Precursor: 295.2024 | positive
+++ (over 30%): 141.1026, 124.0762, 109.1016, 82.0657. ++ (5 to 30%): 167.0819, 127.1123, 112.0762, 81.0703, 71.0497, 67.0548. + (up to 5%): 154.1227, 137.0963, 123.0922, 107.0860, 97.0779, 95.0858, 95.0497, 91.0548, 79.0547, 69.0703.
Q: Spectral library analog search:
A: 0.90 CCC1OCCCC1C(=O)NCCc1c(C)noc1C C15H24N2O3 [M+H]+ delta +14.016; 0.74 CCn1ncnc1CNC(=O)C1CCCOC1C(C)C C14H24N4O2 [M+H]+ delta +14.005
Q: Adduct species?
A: [M+H]+
Q: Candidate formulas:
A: C9H26N8OS (+0.3 ppm), C13H27FN2O4 (-1.2 ppm), C16H26N2O3 (+2.7 ppm), C11H24F2N6O (-9.7 ppm); 14 CHNOPSFCl formulas within 10 ppm
Q: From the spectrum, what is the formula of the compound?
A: C16H26N2O3
Q: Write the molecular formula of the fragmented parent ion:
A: C16H27N2O3+
Q: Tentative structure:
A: Cc1noc(C)c1CCNC(=O)C1CCCOC1C(C)C
Q: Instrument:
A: Bruker timsTOF Pro 2
Q: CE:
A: 40 eV
Q: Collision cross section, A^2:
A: 168.9
